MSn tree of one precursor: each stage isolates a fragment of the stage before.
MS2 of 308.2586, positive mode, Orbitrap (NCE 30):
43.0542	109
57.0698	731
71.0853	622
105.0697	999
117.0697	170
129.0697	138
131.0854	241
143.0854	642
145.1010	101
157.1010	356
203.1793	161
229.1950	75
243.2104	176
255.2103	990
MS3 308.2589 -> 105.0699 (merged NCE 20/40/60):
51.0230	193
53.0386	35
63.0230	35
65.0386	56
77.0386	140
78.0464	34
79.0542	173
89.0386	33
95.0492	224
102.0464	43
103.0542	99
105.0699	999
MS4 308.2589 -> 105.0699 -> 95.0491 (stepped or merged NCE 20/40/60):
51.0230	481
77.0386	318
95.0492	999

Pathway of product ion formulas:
C19H34NO2+ -(C11H25NO2)-> C8H9+
adduct: [M+H]+
formula: C19H33NO2
class: Organic nitrogen compounds > Organonitrogen compounds > Amines
smiles: CCCCCCCCc1ccc(CCC(N)(CO)CO)cc1
name: Fingolimod
